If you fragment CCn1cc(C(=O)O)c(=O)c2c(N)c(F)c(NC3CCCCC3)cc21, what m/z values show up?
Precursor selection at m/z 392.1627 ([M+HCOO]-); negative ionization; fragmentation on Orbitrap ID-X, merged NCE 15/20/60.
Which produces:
**moderate (5-30%)** 191.0497 197.0589 210.0668 230.0727 244.0885 274.1355
**major (above 30% of base peak)** 44.9978 346.1557
